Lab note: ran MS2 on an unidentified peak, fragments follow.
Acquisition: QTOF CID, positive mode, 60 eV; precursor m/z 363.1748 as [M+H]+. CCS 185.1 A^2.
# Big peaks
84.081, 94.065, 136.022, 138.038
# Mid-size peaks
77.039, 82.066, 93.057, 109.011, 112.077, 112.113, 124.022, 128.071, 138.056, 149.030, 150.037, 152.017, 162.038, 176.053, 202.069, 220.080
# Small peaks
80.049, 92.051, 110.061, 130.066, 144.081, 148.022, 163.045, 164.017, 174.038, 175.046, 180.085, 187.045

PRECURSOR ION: C19H27N2O3S+
FORMULA: C19H26N2O3S
SMILES: C1(C)CCN(C(=O)C2CCN(C(=O)OCC)CC2)c2ccccc2S1
